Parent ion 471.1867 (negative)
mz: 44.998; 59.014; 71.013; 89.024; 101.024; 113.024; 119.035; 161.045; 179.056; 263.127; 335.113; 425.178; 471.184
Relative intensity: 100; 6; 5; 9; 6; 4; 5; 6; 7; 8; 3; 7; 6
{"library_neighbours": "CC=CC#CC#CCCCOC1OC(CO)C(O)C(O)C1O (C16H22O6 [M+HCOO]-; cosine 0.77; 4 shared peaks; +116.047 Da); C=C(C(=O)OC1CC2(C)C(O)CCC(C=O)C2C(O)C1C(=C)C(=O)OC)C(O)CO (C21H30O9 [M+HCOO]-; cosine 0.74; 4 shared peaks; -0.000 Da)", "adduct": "[M+HCOO]-", "candidate_formulas": "C13H25F3N10OS (-0.2 ppm), C15H28F6N4OS (-0.7 ppm), C21H30O9 (-1.1 ppm), C18H31FO10 (-3.8 ppm); 72 CHNOPSFCl formulas within 5 ppm", "formula": "C21H30O9", "precursor_ion": "C22H31O11-", "smiles": "C=C1C(=O)OC2C1CCC(C)(O)C1CC(OC3OC(CO)C(O)C(O)C3O)C(=C)C21", "instrument": "Orbitrap ID-X", "collision_energy": "NCE 20%"}
